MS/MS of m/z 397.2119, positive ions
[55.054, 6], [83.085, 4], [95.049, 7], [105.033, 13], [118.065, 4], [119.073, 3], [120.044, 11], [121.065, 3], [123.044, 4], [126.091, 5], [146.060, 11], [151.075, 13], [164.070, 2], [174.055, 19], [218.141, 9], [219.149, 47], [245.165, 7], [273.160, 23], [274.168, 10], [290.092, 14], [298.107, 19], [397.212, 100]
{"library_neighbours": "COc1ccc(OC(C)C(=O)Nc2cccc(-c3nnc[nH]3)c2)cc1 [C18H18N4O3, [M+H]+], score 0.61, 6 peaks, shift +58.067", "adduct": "[M+H]+", "formula": "C23H28N2O4", "fragments": "298.107 C17H16NO4+, 273.160 C16H21N2O2+, 219.149 C13H19N2O+, 174.055 C10H8NO2+, 105.033 C7H5O+", "rdbe": "11", "groups": "amide, methoxy, benzene ring, piperidine", "smiles": "COc1ccccc1OC(C)C(=O)Nc1cccc(C(=O)N2CCC(C)CC2)c1", "instrument": "Orbitrap ID-X", "collision_energy": "stepped or merged NCE 20/30/45/60"}
